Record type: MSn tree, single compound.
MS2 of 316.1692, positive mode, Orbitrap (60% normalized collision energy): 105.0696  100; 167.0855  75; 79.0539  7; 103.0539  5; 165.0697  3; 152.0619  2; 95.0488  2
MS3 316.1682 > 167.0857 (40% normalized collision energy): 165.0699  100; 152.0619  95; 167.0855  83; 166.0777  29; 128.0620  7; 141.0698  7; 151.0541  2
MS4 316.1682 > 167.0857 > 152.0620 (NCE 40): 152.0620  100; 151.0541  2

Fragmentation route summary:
C22H22NO+ -(C9H11NO)-> C13H11+ -(CH3)-> C12H8+
Adduct	[M+H]+
Formula	C22H21NO
Smiles	C(C(=O)NC(C)c1ccccc1)c1ccc(-c2ccccc2)cc1
